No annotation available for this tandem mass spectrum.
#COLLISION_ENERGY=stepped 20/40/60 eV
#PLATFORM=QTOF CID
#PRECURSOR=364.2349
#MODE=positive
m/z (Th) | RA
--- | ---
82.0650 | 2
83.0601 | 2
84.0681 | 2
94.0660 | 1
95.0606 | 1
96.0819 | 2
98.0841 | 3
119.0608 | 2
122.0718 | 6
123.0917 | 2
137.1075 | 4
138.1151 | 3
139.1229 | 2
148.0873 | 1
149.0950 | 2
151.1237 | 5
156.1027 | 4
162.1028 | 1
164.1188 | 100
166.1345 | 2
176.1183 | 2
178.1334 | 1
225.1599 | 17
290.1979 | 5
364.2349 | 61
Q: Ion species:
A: [M+H]+
Q: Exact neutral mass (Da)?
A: 363.2270
Q: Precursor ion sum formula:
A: C18H30N5O3+
Q: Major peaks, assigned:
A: 290.1979 C15H24N5O+, 225.1599 C12H21N2O2+, 164.1188 C9H14N3+, 151.1237 C9H15N2+, 122.0718 C6H8N3+
Q: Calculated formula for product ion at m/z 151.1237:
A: C9H15N2+
Q: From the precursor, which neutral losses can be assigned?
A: C3H6O2 (C3H6O2 (methyl acetate or propionic acid)) to 290.1979
Q: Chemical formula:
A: C18H29N5O3
Q: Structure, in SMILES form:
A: CCOCC(=O)N1CCN(C2CCCN(c3cc(C)nn3C)C2=O)CC1
Q: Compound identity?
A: 1-(1,3-dimethyl-1H-pyrazol-5-yl)-3-[4-(2-ethoxyacetyl)piperazin-1-yl]piperidin-2-one
